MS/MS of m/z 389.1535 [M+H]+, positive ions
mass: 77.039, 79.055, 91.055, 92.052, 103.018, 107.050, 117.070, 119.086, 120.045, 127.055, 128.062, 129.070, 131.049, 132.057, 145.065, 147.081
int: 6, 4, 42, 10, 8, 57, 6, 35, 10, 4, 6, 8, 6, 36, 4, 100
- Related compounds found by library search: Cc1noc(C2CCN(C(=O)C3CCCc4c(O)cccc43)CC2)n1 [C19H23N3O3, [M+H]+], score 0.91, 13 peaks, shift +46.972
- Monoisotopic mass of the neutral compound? 388.1457
- Which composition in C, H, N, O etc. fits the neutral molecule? C20H24N2O4S
- Moieties: amide; phenol; sulfonamide; benzene ring
- Candidate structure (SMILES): CC(C)NS(=O)(=O)c1cccc(C(=O)NC2CCCc3c(O)cccc32)c1
- Instrument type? Bruker timsTOF Pro 2
- CE: 60 eV
- Collision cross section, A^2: 200.2
